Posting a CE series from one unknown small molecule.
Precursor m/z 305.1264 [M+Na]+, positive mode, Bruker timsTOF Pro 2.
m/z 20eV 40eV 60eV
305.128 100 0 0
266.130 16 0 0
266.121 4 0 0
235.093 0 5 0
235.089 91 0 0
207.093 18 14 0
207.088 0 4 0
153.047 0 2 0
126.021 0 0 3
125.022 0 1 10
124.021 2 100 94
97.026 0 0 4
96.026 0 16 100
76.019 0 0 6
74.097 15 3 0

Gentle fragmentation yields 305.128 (C14H19FN2NaO3+) as the main ion, while stronger fragmentation makes 96.026 (C5H3FN+) the main ion.
FORMULA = C14H19FN2O3
SMILES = CC(C)Oc1cccnc1C(=O)N1CCOC(CF)C1
